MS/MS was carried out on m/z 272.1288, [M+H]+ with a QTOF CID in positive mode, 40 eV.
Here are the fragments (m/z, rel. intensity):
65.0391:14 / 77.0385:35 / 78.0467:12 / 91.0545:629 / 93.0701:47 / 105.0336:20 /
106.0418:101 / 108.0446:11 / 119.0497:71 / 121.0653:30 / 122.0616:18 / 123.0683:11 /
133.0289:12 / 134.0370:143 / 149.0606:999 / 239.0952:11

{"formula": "C16H17NO3", "fragments": "149.0606 C9H9O2+; 134.0370 C8H6O2+; 119.0497 C8H7O+; 106.0418 C7H6O+; 91.0545 C7H7+", "smiles": "COc1ccc(NC(=O)c2cccc(C)c2OC)cc1", "name": "2-methoxy-N-(4-methoxyphenyl)-3-methylbenzamide"}
